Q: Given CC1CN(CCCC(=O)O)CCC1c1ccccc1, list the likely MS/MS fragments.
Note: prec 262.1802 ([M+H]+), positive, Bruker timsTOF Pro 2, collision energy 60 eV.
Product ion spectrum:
117.070=24 C9H9+
115.055=30 C9H7+
98.060=8 C5H8NO+
91.055=100 C7H7+
87.045=13 C4H7O2+
70.065=21 C4H8N+
69.034=6 C4H5O+
68.050=6 C4H6N+
CCS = 163.2
